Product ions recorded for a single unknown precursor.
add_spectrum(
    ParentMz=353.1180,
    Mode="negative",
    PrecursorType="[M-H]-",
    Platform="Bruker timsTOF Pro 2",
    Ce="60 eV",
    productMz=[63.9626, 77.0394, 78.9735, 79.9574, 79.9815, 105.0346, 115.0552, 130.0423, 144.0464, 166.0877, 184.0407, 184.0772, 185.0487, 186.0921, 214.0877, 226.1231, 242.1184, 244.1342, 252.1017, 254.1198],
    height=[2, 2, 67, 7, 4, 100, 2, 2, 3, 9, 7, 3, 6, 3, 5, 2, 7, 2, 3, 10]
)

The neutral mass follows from [M-H]- as 353.1180 + 1.0073 = 354.1253 Da.
Mass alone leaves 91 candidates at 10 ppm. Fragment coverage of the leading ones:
C16H22N2O5S +0.9 ppm, 99%
C17H24ClN2O2P -3.2 ppm, 98%
C10H23N6O4PS +3.9 ppm, 99%
Equal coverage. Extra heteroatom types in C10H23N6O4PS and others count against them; C16H22N2O5S stands (+0.9 ppm, RDBE 7).
The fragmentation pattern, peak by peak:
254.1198 C16H16NO2-, loss of H5NO3S
242.1184 C15H16NO2-, loss of CH5NO3S
214.0877 C13H12NO2-, loss of C3H9NO3S
184.0407 C11H6NO2-, loss of C5H15NO3S
166.0877 C9H12NO2-, loss of C7H9NO3S
105.0346 C7H5O-, loss of C9H16N2O4S
79.9815 H2NO2S-, loss of C16H19NO3
79.9574 O3S-, loss of C16H21N2O2
78.9735 HNO2S-, loss of C16H20NO3
Each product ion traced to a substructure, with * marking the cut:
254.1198 *Cc1cccc(C(=O)N2CCCCC2CCC(*)=O)c1
242.1184 *C(=O)CCC1CCCCN1C(=O)c1cccc(*)c1
166.0877 *C(=O)CCC1CCCCN1C(*)=O
105.0346 *C(=O)c1cccc(*)c1
Verdict: 3-{1-[3-(sulfamoylmethyl)benzoyl]piperidin-2-yl}propanoic acid, formula C16H22N2O5S, SMILES C1CCCC(CCC(=O)O)N1C(=O)c1cccc(CS(N)(=O)=O)c1.
